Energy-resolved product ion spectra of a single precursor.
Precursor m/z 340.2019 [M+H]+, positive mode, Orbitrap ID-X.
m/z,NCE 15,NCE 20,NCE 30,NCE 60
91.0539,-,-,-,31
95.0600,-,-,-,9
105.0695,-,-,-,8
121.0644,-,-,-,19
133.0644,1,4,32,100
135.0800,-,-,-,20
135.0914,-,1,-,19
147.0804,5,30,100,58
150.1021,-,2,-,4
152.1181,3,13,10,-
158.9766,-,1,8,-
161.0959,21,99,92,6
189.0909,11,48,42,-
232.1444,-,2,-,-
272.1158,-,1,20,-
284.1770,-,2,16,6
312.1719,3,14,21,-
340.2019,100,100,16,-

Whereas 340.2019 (C20H26N3O2+) is the most intense fragment under gentle conditions, 133.0644 (C9H9O+) prevails under harsh ones.
Can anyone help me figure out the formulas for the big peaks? 312.1719 C18H22N3O2+, 284.1770 C17H22N3O+, 189.0909 C12H13O2+, 161.0959 C11H13O+, 152.1181 C8H14N3+, 147.0804 C10H11O+, 135.0914 C8H11N2+, 135.0800 C9H11O+. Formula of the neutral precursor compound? C20H25N3O2. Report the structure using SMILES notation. c1nn(C)cc1C1CCN(C(=O)C2(c3ccc(OC)cc3)CCC2)C1.
